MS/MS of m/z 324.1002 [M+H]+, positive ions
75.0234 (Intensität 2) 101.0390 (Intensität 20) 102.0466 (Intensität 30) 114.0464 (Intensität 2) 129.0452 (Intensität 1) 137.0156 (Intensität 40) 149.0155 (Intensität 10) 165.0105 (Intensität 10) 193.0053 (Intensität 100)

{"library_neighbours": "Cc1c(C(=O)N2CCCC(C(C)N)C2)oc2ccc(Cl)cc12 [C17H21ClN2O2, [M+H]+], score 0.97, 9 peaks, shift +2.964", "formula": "C16H18ClNO4", "groups": "ester, amide, benzene ring, furan, aryl chloride", "smiles": "Cc1c(C(=O)NCCC(=O)OC(C)C)oc2ccc(Cl)cc12", "instrument": "Bruker timsTOF Pro 2", "collision_energy": "60 eV", "ccs": "178.8"}
